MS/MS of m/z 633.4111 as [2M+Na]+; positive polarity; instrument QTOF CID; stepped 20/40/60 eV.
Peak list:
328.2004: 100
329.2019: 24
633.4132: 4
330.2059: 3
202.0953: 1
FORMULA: C17H27N3O2
PRECURSOR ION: C34H54N6NaO4+
FRAGMENTS: 328.2004 C17H27N3NaO2+
SMILES: c1(C)cc(C(=O)N(C)C2CC(OCC)C23CCCC3)nn1C
